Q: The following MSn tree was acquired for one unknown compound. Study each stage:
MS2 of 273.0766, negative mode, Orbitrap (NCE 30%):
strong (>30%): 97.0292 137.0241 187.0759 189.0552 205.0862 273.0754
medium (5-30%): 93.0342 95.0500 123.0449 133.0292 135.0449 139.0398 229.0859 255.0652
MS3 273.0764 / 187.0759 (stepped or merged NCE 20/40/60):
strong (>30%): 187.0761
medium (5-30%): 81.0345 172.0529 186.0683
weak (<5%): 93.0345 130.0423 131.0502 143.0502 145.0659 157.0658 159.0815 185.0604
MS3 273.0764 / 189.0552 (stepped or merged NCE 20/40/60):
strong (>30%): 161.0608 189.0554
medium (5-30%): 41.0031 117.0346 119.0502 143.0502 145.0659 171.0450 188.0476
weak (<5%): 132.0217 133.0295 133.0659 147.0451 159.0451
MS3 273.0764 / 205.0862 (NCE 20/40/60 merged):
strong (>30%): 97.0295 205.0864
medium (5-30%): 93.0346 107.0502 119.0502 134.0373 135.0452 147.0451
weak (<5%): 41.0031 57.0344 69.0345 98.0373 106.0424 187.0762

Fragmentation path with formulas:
C15H13O5-, minus C3H2O3 gives C12H11O2-
C15H13O5-, minus C3O2 gives C12H13O3-
Adduct	[M-H]-
Formula	C15H14O5
Smiles	Oc1ccc(C2Oc3cc(O)cc(O)c3CC2O)cc1
Name	(+)-Afzelechin
